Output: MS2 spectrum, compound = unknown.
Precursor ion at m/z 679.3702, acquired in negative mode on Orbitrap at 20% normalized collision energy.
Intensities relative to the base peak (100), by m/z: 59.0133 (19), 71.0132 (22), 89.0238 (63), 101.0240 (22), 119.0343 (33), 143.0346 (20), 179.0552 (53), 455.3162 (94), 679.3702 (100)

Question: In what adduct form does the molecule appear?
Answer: [M-H]-
Question: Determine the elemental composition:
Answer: C36H56O12
Question: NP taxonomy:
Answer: Terpenoids > Triterpenoids
Question: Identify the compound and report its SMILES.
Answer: CC1(C)CCC2(C(=O)O)CCC3(CO)C(=CCC4C5(C)CC(O)C(OC6OC(CO)C(O)C(O)C6O)C(C)(C(=O)O)C5CCC43C)C2C1
Question: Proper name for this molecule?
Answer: Tenuifolin
